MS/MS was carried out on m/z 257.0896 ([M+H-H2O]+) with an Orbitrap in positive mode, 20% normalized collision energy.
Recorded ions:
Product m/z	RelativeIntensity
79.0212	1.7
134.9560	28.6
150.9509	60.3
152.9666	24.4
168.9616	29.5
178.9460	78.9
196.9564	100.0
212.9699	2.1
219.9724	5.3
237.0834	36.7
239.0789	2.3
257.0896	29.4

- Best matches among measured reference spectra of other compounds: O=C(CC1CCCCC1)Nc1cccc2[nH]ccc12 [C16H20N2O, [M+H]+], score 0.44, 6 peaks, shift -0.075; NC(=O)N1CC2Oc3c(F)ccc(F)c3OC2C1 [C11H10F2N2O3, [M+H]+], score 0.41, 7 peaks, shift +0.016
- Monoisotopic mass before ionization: 274.0929
- Formulas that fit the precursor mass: C12H13F3N2O2 (-0.1 ppm), C9H20ClFN2O2S (+4.0 ppm), C9H14F4N2O3 (-4.3 ppm); 15 CHNOPSFCl formulas within 5 ppm
- Anyone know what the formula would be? C12H13F3N2O2
- Canonical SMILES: CC1CN(c2ncccc2C(F)(F)F)CC1C(=O)O
